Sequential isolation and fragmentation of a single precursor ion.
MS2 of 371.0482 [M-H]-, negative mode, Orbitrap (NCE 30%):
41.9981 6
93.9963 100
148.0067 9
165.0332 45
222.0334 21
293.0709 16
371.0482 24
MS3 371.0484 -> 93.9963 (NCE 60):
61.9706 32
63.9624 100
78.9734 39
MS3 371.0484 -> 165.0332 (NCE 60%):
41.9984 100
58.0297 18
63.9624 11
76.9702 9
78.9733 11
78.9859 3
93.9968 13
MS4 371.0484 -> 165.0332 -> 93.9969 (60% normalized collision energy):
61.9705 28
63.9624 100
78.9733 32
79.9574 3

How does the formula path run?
C13H15N4O5S2- -(C12H11N3O3S)-> CH4NO2S-
C13H15N4O5S2- -(C9H6N2O2S)-> C4H9N2O3S- -(C3H5NO)-> CH4NO2S-
- Give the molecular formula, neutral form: C13H16N4O5S2
- Molecular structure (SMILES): CS(=O)(=O)NC(=O)CCNC(=O)CCc1nc(-c2ccsc2)no1
